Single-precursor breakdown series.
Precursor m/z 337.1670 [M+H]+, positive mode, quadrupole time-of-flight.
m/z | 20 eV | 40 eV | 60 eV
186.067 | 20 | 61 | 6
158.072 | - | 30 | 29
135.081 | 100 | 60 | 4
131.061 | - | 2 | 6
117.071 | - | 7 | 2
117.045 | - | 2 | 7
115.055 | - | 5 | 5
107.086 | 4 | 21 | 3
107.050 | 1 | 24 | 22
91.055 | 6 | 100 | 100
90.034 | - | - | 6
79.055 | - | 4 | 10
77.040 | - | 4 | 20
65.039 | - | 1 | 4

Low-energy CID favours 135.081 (C9H11O+), whereas high-energy CID favours 91.055 (C7H7+).
Fragments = 186.067 C10H8N3O+, 158.072 C9H8N3+, 135.081 C9H11O+, 107.086 C8H11+, 107.050 C7H7O+, 91.055 C7H7+, 77.040 C6H5+
Formula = C19H20N4O2
Smiles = CCOc1ccccc1CNC(=O)c1ccc(-c2ncn(C)n2)cc1
Name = N-[(2-ethoxyphenyl)methyl]-4-(1-methyl-1H-1,2,4-triazol-3-yl)benzamide
